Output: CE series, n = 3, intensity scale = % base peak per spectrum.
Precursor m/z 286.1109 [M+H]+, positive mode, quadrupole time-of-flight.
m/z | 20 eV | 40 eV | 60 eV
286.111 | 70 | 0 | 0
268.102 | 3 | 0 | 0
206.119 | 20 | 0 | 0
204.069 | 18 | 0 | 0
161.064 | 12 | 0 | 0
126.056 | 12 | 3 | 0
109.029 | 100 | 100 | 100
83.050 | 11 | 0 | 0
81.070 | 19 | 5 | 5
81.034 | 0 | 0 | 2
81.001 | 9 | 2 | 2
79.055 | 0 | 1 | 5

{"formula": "C13H19NO4S", "smiles": "N(C(=O)c1ccc(C)o1)C1CCCCC1S(C)(=O)=O"}
